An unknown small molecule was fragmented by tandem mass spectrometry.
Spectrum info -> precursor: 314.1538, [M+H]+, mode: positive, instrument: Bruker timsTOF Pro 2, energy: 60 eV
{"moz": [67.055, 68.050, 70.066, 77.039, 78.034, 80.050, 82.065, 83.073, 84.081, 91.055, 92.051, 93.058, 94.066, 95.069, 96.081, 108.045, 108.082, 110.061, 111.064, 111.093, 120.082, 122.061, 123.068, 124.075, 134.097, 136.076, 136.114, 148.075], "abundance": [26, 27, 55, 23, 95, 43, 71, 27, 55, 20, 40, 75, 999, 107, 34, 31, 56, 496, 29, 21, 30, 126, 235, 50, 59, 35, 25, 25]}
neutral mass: 313.1460
precursor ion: C14H24N3O3S+
fragments: 123.068 C7H9NO+, 110.061 C6H8NO+, 94.066 C6H8N+
diagnostic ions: 84.081 = tetrahydropyridinium (piperidine type)
formula: C14H23N3O3S
rdbe: 5
groups: tertiary amine; sulfonamide; pyridine; piperidine
smiles: CCS(=O)(=O)NC1CCCN(Cc2ccn(C)c(=O)c2)C1
